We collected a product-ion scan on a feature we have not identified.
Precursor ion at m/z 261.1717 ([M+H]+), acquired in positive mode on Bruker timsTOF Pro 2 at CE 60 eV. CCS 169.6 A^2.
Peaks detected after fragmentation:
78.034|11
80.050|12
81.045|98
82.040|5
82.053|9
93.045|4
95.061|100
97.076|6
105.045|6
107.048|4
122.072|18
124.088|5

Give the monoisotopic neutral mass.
260.1637
Which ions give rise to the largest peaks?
124.088 C6H10N3+, 122.072 C6H8N3+, 107.048 C7H7O+, 105.045 C6H5N2+, 95.061 C5H7N2+, 93.045 C5H5N2+, 80.050 C5H6N+, 78.034 C5H4N+
Determine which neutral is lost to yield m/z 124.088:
C8H11NO
Neutral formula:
C14H20N4O
Equivalents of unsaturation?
7
Top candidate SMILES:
CNc1nc(C)cc(C(=O)N2CC3CCCC3C2)n1
